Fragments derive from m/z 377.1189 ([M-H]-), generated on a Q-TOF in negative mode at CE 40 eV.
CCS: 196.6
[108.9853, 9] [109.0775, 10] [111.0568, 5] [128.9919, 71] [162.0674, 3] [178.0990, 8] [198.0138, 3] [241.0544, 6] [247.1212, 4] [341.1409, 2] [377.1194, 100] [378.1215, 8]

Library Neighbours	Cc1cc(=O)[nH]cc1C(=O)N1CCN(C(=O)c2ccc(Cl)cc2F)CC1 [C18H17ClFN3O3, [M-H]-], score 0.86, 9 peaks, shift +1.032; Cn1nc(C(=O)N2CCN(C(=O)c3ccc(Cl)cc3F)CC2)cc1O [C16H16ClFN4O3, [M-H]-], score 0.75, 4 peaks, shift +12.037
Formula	C18H20ClFN4O2
Fragments	128.9919 C6H3ClF-; 109.0775 C6H9N2-; 108.9853 C6H2Cl-
Smiles	CC(C)c1[nH]ncc1C(=O)N1CCN(C(=O)c2ccc(Cl)cc2F)CC1
